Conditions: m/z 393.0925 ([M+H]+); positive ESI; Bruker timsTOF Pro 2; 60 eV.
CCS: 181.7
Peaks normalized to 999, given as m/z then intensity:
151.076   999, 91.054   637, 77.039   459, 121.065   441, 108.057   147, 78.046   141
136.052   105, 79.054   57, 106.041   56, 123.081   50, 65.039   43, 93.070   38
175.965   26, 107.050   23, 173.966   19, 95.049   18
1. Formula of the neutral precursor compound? C17H21BrN4O2
2. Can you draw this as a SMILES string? COc1cc(CN2CCC(Nc3ncc(Br)cn3)C2)cc(OC)c1
3. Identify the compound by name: 5-bromo-N-{1-[(3,5-dimethoxyphenyl)methyl]pyrrolidin-3-yl}pyrimidin-2-amine
